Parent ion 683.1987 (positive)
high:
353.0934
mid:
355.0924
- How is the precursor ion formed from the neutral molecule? [2M+Na]+
- Molecular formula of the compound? C17H18N2O3S
- Anyone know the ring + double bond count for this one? 10
- Instrument: Bruker timsTOF Pro 2
- CE: 20/40/60 eV combined
- Collision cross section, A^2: 263.6
